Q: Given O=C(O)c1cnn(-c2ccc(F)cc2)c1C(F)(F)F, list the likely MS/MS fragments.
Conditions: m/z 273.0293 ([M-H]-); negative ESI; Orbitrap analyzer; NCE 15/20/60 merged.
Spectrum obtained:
87.9999:12
90.0344:3
92.9953:3
104.9953:4
110.0407:45
135.0359:6
142.0093:3
162.0155:4
229.0387:100
